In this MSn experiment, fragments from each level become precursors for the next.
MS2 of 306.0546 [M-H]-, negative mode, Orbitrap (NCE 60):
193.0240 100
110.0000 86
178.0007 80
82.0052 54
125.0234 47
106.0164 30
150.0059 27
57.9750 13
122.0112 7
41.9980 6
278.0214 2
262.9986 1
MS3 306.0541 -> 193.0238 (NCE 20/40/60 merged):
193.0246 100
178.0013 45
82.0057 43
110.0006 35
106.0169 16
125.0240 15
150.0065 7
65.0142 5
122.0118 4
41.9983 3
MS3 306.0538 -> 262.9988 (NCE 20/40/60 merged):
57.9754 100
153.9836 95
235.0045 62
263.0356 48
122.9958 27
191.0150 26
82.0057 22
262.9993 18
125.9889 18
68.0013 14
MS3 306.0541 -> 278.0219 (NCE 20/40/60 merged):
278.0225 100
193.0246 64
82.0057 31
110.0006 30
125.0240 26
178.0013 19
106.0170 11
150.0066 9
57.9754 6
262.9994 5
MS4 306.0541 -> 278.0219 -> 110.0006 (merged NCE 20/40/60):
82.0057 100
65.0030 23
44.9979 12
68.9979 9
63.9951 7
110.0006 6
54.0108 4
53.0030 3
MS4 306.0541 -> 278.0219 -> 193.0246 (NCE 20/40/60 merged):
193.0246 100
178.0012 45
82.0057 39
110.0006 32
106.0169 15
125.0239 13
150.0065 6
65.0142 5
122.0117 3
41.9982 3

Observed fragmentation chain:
C13H12N3O4S- -(C3H7)-> C10H5N3O4S-
C13H12N3O4S- -(C2H4)-> C11H8N3O4S- -(C6H6N3OS)-> C5H2O3-
{"formula": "C13H13N3O4S", "smiles": "COc1coc(C(=O)Nc2nnc(C3CCC3)s2)cc1=O"}
